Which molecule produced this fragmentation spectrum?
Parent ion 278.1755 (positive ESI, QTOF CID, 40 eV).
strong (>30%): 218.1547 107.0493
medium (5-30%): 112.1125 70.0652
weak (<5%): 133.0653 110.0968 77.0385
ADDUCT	[M+H]+
FORMULA	C16H23NO3
SMILES	O=C(O)CCN1CCC(CCc2ccc(O)cc2)CC1
